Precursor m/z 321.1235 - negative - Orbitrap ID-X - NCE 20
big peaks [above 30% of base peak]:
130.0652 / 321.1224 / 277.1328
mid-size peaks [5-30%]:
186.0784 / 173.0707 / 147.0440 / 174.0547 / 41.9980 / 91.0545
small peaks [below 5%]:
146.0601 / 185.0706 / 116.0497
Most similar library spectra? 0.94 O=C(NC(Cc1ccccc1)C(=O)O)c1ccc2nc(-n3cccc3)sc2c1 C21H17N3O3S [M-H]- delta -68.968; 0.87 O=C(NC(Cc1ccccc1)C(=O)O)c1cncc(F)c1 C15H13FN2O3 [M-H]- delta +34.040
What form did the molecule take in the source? [M-H]-
Neutral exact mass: 322.1317
Which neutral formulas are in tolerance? C8H20F2N4O7 (+2.4 ppm), C19H18N2O3 (-3.0 ppm), C11H20ClFN6O2 (-3.9 ppm); 24 CHNOPSFCl formulas within 5 ppm
Candidate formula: C19H18N2O3
What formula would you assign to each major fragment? 277.1328 C18H17N2O-, 186.0784 C11H10N2O-, 173.0707 C10H9N2O-, 147.0440 C9H7O2-, 130.0652 C9H8N-
Which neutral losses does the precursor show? CO2 (carbon dioxide) to 277.1328
What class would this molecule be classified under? Carboxylic acids and derivatives
What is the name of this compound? EiM08-36801
Enter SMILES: Cn1c(C(=O)NC(Cc2ccccc2)C(=O)O)cc2ccccc21
